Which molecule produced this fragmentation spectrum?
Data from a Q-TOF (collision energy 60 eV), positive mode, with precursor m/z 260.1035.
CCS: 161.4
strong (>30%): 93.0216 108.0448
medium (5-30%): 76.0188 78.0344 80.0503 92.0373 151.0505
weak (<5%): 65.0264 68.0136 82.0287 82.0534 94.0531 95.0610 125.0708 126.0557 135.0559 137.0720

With [M+H]+ as the ion type, we get M = 260.1035 - 1.0073 = 259.0962.
At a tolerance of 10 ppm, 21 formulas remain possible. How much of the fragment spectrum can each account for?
C13H13N3O3 +2.1 ppm, 100%
C10H14FN3O4 -2.4 ppm, 100%
C8H14ClN7O +5.4 ppm, 100%
Candidate C13H13N3O3 preferred (+2.1 ppm, RDBE 9); candidates such as C10H14FN3O4 achieve the same coverage only with more heteroatom kinds.
Subformula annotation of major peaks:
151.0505 C7H7N2O2+, loss of C6H7NO
135.0559 C7H7N2O+, loss of C6H7NO2
125.0708 C6H9N2O+, loss of C7H5NO2
108.0448 C6H6NO+, loss of C7H8N2O2
93.0216 C5H3NO+, loss of C8H11N2O2
92.0373 C5H4N2+, loss of C8H10NO3
80.0503 C5H6N+, loss of C8H8N2O3
78.0344 C5H4N+, loss of C8H10N2O3
76.0188 C5H2N+, loss of C8H12N2O3
Final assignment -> 3-cyclopropyl-N-(4-methoxypyridin-2-yl)-1,2-oxazole-5-carboxamide, C13H13N3O3, COc1ccnc(NC(=O)c2cc(C3CC3)no2)c1
